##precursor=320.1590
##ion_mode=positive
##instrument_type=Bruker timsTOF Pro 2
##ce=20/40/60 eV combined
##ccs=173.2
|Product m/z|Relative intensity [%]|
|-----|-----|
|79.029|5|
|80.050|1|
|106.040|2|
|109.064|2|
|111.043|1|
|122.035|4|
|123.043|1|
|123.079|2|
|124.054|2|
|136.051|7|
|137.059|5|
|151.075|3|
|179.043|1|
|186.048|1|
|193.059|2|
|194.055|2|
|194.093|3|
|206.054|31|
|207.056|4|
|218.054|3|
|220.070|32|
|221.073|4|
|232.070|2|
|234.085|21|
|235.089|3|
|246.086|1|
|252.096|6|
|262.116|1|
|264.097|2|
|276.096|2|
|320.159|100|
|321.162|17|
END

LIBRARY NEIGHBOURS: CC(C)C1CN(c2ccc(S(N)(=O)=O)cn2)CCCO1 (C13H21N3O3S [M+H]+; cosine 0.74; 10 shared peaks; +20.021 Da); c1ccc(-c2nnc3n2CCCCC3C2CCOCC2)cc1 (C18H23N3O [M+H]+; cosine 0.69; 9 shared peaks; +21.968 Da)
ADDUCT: [M+H]+
NEUTRAL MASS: 319.1508
CANDIDATE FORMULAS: C16H24ClF2NO (+0.9 ppm), C13H25ClF3NO2 (-2.7 ppm), C14H20F3N3O2 (+3.0 ppm), C9H23F2N5O3S (+8.6 ppm); 30 CHNOPSFCl formulas within 10 ppm
FORMULA: C14H20F3N3O2
PRECURSOR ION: C14H21F3N3O2+
SMILES: C1CCOC(C(C)C)CN1c1ccc(OCC(F)(F)F)nn1
